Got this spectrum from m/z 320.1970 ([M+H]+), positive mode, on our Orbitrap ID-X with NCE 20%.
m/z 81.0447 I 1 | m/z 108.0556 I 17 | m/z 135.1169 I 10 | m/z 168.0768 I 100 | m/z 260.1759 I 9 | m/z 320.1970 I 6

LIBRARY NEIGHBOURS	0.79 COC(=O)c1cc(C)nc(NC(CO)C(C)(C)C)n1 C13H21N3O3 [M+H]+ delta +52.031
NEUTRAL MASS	319.1896
FORMULA	C17H25N3O3
FRAGMENTS	260.1759 C15H22N3O+; 168.0768 C7H10N3O2+; 135.1169 C10H15+; 108.0556 C5H6N3+
GROUPS	ester; amide; methoxy; pyrazole
SMILES	COC(=O)C1c2cn[nH]c2CN1C(=O)CCC1CCCCCC1
